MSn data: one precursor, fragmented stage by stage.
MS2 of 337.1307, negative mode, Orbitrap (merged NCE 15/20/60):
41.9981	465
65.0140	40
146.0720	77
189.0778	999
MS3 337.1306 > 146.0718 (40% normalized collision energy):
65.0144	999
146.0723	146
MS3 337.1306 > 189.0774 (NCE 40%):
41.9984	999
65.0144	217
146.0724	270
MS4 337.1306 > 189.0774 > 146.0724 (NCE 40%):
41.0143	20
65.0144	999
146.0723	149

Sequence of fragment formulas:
C18H17N4O3- -(C10H9NO3)-> C8H8N3-
C18H17N4O3- -(C9H8O2)-> C9H9N4O- -(CHNO)-> C8H8N3-
1. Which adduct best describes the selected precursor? [M-H]-
2. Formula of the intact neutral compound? C18H18N4O3
3. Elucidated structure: Cc1cc(C)n2ncc(C(=O)NCC(C(=O)O)c3ccccc3)c2n1
